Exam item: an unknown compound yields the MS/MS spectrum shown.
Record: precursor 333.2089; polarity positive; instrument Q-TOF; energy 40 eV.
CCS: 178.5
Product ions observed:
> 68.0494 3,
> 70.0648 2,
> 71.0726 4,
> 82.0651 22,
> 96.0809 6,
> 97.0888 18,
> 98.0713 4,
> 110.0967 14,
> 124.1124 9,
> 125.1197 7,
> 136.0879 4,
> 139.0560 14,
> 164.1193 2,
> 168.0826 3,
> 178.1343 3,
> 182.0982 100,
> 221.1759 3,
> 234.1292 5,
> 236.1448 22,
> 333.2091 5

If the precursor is [M+H]+, then M = 333.2089 - 1.0073 = 332.2016 Da.
10 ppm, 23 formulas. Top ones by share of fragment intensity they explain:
C18H25FN4O +1.2 ppm, 93%
C15H26F2N4O2 -2.3 ppm, 82%
C15H29FN4OS -9.0 ppm, 82%
C18H25FN4O is favoured by the fragmentation data (+1.2 ppm; RDBE 8).
Explained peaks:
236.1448 C14H19FNO+, loss of C4H7N3
182.0982 C10H13FNO+, loss of C8H13N3
110.0967 C7H12N+, loss of C11H14FN3O
97.0888 C6H11N+, loss of C12H15FN3O
82.0651 C5H8N+, loss of C13H18FN3O
Substructures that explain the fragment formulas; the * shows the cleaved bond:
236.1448 *CC1CCCN(CCOc2ccccc2F)C1
82.0651 *C1CCCN(*)C1
These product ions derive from Cc1nc(C)n(CC2CCCN(CCOc3ccccc3F)C2)n1, molecular formula C18H25FN4O.
